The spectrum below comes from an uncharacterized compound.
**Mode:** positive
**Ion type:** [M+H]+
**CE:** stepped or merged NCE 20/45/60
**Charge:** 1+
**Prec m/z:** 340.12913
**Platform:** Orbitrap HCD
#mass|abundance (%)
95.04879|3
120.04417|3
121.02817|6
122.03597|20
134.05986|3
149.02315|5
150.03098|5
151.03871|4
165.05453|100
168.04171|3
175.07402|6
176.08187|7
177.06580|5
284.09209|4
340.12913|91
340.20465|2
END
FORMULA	C18H17N3O4
SMILES	c1ccc(C(=O)Nc2ccc(-c3nnc(C)o3)cc2)c(OC)c1OC
